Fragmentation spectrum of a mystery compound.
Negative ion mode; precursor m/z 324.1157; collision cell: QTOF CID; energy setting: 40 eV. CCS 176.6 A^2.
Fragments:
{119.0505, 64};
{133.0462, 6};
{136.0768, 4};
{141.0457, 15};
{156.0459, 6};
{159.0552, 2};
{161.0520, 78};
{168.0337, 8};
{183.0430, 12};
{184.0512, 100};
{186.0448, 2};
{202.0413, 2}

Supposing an [M-H]- ion, M works out to 324.1157 + 1.0073 = 325.1230 Da.
Accurate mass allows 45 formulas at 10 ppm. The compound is C18H16FN3O2 (+1.0 ppm, 12 rings plus double bonds).
Sub-formulas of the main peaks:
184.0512 C10H6N3O-, loss of C8H9FO
161.0520 C9H6FN2-, loss of C9H9NO2
156.0459 C10H6NO-, loss of C8H9FN2O
141.0457 C9H5N2-, loss of C9H10FNO2
136.0768 C8H10NO-, loss of C10H5FN2O
119.0505 C8H7O-, loss of C10H8FN3O
Parts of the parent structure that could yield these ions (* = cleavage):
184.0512 *NC(=O)c1c[nH]nc1-c1ccccc1*
161.0520 *c1c[nH]nc1-c1ccccc1F
141.0457 *c1ccccc1-c1n[nH]cc1*
136.0768 *NC(C)c1cccc(O)c1
The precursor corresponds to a C18H16FN3O2 species with structure CC(NC(=O)c1c[nH]nc1-c1ccccc1F)c1cccc(O)c1.
Remember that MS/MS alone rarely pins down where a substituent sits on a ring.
